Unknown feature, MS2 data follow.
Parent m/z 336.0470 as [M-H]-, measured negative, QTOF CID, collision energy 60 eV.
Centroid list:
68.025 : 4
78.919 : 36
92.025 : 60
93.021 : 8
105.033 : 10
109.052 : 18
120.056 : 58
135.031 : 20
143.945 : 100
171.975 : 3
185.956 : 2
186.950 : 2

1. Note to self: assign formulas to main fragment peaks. 143.945 C4H3BrN-; 135.031 C5H3N4O-; 120.056 C6H6N3-; 109.052 C4H5N4-; 105.033 C7H5O-; 93.021 C3HN4-; 92.025 C4H2N3-; 78.919 Br-
2. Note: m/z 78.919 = Br-
3. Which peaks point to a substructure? 78.919 = bromide
4. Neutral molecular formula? C13H16BrN5O
5. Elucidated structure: CCn1cc(Br)cc1C(=O)NC1(c2nnc[nH]2)CCC1
6. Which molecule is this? 4-bromo-1-ethyl-N-[1-(4H-1,2,4-triazol-3-yl)cyclobutyl]-1H-pyrrole-2-carboxamide
